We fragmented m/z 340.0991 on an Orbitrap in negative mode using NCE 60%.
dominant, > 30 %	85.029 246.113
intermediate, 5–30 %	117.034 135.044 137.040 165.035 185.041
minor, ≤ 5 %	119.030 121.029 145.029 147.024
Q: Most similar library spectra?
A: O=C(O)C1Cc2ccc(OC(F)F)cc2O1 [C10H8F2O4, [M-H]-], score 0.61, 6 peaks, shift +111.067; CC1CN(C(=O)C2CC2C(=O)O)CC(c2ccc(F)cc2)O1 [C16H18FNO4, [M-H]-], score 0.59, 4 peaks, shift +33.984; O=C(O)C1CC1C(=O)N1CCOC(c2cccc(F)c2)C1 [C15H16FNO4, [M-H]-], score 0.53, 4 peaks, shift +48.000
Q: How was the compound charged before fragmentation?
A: [M-H]-
Q: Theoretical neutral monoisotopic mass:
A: 341.1075
Q: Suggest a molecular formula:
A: C16H17F2NO5
Q: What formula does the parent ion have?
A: C16H16F2NO5-
Q: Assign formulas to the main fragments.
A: 246.113 C14H16NO3-, 117.034 C8H5O-, 85.029 C4H5O2-
Q: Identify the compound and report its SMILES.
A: O=C(O)C1(C(=O)N2CCOC(c3cccc(OC(F)F)c3)C2)CC1
